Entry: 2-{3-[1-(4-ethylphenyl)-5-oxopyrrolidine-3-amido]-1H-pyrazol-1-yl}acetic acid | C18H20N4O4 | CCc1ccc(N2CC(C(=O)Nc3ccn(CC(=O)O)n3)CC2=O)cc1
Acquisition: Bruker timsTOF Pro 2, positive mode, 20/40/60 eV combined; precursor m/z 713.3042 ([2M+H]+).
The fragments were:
357.156:100[C18H21N4O4+] 224.067:69[C9H10N3O4+] 134.097:50[C9H12N+] 178.062:10[C8H8N3O2+] 142.062:4[C5H8N3O2+] 216.103:4[C13H14NO2+] 196.072:2[C8H10N3O3+]
CCS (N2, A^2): 257.9
